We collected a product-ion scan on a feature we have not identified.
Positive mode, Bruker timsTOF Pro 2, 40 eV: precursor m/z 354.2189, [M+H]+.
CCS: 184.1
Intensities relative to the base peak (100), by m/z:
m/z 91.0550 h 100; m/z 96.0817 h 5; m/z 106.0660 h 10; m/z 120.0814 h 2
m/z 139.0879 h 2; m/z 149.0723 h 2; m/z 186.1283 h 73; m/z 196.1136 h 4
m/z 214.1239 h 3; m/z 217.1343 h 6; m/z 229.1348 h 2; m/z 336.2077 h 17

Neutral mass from [M+H]+: 354.2189 - 1.0073 = 353.2116 Da.
Candidates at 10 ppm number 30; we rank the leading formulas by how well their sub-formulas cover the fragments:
C21H27N3O2 +3.7 ppm, 100%
C14H24FN9O +8.0 ppm, 98%
C19H32NO3P -1.0 ppm, 97%
C18H28FN3O3 +0.4 ppm, 96%
C14H27N9S +1.7 ppm, 91%
C21H27N3O2 accounts for the largest share of fragment intensity and is selected (+3.7 ppm, RDBE 10).
Fragments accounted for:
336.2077 C21H26N3O+, loss of water (H2O)
217.1343 C13H17N2O+, loss of C8H11NO
196.1136 C14H14N+, loss of C7H14N2O2
186.1283 C13H16N+, loss of C8H12N2O2
106.0660 C7H8N+, loss of C14H20N2O2
96.0817 C6H10N+, loss of C15H18N2O2
91.0550 C7H7+, loss of C14H21N3O2; benzyl/tropylium
We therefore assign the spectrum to c1nccc(C)c1CNC(=O)CC1(O)CCCN(Cc2ccccc2)C1, a compound of formula C21H27N3O2.
